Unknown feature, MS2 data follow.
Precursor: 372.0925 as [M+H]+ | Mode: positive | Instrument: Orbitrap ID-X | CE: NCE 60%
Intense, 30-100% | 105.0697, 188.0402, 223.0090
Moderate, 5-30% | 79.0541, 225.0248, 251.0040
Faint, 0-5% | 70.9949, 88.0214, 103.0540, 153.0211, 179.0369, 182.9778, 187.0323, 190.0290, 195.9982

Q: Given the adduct [M+H]+, what is the neutral mass? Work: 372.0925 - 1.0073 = 371.0852 Da.
Taking C19H18ClN3OS from the 63 candidates at 5 ppm (-1.9 ppm error, RDBE 12).
My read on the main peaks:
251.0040 C11H8ClN2OS+, loss of C8H11N
225.0248 C10H10ClN2S+, loss of C9H9NO
223.0090 C10H8ClN2S+, loss of C9H11NO
188.0402 C10H8N2S+, loss of C9H11ClNO
187.0323 C10H7N2S+, loss of C9H12ClNO
105.0697 C8H9+, loss of C11H10ClN3OS
103.0540 C8H7+, loss of C11H12ClN3OS
79.0541 C6H7+, loss of C13H12ClN3OS
Candidate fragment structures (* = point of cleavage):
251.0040 *C(=O)Cc1csc(Nc2cccc(Cl)c2)n1
225.0248 *Cc1csc(Nc2cccc(Cl)c2)n1
223.0090 *Cc1csc(Nc2cccc(Cl)c2)n1
188.0402 *Cc1csc(Nc2cccc(*)c2)n1
This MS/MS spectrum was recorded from N(c1cccc(Cl)c1)c1nc(CC(=O)NCCc2ccccc2)cs1, which has the formula C19H18ClN3OS.
